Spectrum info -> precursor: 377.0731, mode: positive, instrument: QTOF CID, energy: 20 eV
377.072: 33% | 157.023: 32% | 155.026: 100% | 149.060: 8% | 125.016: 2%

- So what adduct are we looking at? [M+H]+
- Predicted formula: C18H17ClN2O3S
- Annotated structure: CCOc1ccccc1-c1nnc(SCc2c(Cl)cccc2OC)o1
